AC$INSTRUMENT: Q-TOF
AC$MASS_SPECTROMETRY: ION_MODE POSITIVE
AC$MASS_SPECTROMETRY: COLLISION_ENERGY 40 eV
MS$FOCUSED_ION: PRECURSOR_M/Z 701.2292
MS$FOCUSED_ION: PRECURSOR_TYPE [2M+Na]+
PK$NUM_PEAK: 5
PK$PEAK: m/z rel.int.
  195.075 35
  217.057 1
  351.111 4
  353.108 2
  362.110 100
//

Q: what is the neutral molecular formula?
C16H16F3N3O2
Which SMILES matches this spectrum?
NC(=O)C1CN(Cc2cc(-c3ccccc3)on2)CC1C(F)(F)F
Common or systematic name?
(3S,4S)-1-[(5-phenyl-1,2-oxazol-3-yl)methyl]-4-(trifluoromethyl)pyrrolidine-3-carboxamide
